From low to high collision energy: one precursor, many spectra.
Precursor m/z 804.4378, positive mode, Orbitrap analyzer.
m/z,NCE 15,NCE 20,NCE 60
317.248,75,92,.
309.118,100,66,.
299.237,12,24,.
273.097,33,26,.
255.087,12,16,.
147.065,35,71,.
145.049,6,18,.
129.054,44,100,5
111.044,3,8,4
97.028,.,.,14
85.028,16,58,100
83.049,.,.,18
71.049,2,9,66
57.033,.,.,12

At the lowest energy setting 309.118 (C12H21O9+) is the base peak; at the highest, 85.028 (C4H5O2+) is.
State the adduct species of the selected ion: [M+NH4]+. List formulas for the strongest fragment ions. 317.248 C21H33O2+, 309.118 C12H21O9+, 299.237 C21H31O+, 273.097 C12H17O7+, 255.087 C12H15O6+, 147.065 C6H11O4+, 145.049 C6H9O4+, 129.054 C6H9O3+. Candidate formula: C39H62O16. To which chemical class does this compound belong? Steroids and steroid derivatives / Steroidal glycosides. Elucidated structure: CC(=O)C1=CCC2C3CCC4CC(OC5OC(CO)C(OC6OC(C)C(O)C(O)C6O)C(O)C5OC5OC(CO)C(O)C(O)C5O)CCC4(C)C3CCC12C.
